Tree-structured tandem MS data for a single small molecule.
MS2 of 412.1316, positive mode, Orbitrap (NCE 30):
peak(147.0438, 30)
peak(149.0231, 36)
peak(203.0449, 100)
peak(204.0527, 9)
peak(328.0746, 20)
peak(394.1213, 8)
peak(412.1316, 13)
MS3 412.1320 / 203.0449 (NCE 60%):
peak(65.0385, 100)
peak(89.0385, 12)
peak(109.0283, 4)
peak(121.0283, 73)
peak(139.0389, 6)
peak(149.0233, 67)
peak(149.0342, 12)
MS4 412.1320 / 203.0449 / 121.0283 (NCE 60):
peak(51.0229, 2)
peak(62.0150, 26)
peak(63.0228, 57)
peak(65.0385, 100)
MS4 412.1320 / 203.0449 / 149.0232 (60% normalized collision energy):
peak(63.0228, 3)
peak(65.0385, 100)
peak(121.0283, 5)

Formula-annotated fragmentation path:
C21H22N3O4S+, minus C11H15NOS gives C10H7N2O3+, minus C3H2N2O gives C7H5O2+
C21H22N3O4S+, minus C11H15NOS gives C10H7N2O3+, minus C2H2N2 gives C8H5O3+
Q: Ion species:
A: [M+H]+
Q: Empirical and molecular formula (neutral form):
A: C21H21N3O4S
Q: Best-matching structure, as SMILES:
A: CCCCC(=O)Nc1ccc(SCc2nnc(-c3ccc4c(c3)OCO4)o2)cc1
Q: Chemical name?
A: N-[4-({[5-(2H-1,3-BENZODIOXOL-5-YL)-1,3,4-OXADIAZOL-2-YL]METHYL}SULFANYL)PHENYL]PENTANAMIDE
